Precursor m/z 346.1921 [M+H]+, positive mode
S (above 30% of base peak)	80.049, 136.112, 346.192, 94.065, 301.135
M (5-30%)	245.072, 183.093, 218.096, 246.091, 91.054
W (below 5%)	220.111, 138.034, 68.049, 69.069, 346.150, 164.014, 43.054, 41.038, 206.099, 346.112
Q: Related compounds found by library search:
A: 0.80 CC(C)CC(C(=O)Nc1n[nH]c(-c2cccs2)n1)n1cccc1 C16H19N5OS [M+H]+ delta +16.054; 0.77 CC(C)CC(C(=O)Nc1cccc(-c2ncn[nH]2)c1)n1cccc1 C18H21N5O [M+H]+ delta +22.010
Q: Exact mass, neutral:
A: 345.1853
Q: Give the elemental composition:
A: C19H24FN3O2
Q: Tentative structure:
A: CC(C)CC(C(=O)Nc1ccc(F)c(C(=O)N(C)C)c1)n1cccc1
Q: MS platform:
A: Orbitrap ID-X
Q: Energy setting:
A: merged NCE 20/30/60
